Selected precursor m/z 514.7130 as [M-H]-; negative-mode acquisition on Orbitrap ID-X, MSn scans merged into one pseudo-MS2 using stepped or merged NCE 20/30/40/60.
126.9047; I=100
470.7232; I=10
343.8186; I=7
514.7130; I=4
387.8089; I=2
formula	C7H3I3O3
precursor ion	C7H2I3O3-
class	Benzenoids > Benzene and substituted derivatives > Benzoic acids and derivatives
groups	carboxylic acid, phenol, benzene ring
smiles	Ic1cc(I)c(C(=O)O)c(I)c1O
name	3-Hydroxy-2,4,6-triiodobenzoic acid
